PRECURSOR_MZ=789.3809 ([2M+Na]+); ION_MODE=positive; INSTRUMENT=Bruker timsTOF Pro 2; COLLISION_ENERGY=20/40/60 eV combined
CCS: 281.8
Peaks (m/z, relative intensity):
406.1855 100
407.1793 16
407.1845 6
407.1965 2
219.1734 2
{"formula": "C20H25N5O3", "fragments": "406.1855 C20H25N5NaO3+", "smiles": "COCCN1C(=O)CC(CNc2nc3ccccc3o2)C1c1cnn(C)c1C"}
